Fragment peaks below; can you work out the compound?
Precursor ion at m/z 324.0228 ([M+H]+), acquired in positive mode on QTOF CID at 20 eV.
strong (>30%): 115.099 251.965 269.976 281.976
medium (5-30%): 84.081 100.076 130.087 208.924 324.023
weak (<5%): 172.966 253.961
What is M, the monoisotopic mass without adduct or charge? 323.0150
Any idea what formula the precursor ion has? C12H16Cl2NO3S+
Proposed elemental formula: C12H15Cl2NO3S
Which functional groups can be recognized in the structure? sulfonamide; benzene ring; morpholine; aryl chloride
2D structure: c1(Cl)cc(Cl)cc(S(=O)(=O)N2CCOC(CC)C2)c1
